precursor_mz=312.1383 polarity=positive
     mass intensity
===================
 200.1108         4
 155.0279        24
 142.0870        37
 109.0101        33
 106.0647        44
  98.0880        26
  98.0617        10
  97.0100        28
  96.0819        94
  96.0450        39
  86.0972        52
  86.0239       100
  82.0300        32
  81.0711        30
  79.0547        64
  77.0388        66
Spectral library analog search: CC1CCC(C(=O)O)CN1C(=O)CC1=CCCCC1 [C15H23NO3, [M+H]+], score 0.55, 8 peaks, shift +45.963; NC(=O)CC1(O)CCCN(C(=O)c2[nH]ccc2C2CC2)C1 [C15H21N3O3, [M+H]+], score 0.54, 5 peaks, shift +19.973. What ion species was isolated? [M+H]+. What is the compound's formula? C14H21N3O3S. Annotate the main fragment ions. 96.0819 C6H10N+, 86.0239 C3H4NO2+, 77.0388 C6H5+. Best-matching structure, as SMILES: CCC1CN(C(=O)CC(NC(N)=O)c2cccs2)CC1O. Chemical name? [3-(3-ethyl-4-hydroxypyrrolidin-1-yl)-3-oxo-1-(thiophen-2-yl)propyl]urea. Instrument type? Bruker timsTOF Pro 2. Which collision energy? 60 eV. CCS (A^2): 174.9.
